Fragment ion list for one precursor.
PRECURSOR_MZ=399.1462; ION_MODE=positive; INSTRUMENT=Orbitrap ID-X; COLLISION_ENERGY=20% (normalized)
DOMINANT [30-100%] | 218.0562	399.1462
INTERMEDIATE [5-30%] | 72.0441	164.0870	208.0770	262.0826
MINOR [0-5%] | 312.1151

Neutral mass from [M+H]+: 399.1462 - 1.0073 = 398.1389 Da.
Mass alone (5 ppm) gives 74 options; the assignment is C20H19FN4O4, error -0.3 ppm, RDBE 13.
Formulas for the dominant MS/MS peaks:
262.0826 C12H12N3O4+, loss of C8H8FN
218.0562 C10H8N3O3+, loss of C10H12FNO
208.0770 C11H11FNO2+, loss of C9H9N3O2
164.0870 C10H11FN+, loss of C10H9N3O4
72.0441 C3H6NO+, loss of C17H14FN3O3
Record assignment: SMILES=Cn1c(=O)c2cc(C(=O)N3CCOC(c4ccccc4F)C3)cnc2n(C)c1=O; formula=C20H19FN4O4
